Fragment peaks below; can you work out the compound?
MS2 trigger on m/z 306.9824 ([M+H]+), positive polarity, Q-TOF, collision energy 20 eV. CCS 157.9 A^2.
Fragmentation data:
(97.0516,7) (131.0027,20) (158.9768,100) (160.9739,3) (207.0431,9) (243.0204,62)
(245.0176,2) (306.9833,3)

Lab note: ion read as [M+H]+, so M = 306.9824 - 1.0073 = 305.9751 Da.
Formula: C9H8Cl2N4O2S, +2.0 ppm, RDBE 7 (one of 65 candidates at 10 ppm).
Assign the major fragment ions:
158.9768 C7H5Cl2+, loss of C2H4N4O2S
131.0027 C2H3N4OS+, loss of C7H6Cl2O
Structure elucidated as O=S(=O)(Cc1c(Cl)cccc1Cl)Nc1nnc[nH]1; its formula is C9H8Cl2N4O2S.
